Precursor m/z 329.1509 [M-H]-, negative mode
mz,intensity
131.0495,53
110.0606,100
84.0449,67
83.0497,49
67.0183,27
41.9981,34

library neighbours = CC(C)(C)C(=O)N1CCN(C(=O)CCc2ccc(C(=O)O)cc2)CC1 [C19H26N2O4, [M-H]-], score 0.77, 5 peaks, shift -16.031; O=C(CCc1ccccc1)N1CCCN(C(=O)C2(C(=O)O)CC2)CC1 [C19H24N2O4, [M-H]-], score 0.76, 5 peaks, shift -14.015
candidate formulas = C18H22N2O4 (+0.7 ppm), C16H24F2N2OS (+1.3 ppm), C11H28ClN4O3P (-1.8 ppm), C15H23FN2O5 (-2.8 ppm), C15H29ClF2OS (-4.2 ppm); 24 CHNOPSFCl formulas within 5 ppm
formula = C18H22N2O4
fragments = 110.0606 C6H8NO-; 84.0449 C4H6NO-; 83.0497 C5H7O-
diagnostic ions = 41.9981 = cyanate
smiles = Cc1ccc(CC(=O)N2CCN(C(=O)C3CC3C(=O)O)CC2)cc1
instrument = Orbitrap ID-X
collision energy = 60% (normalized)
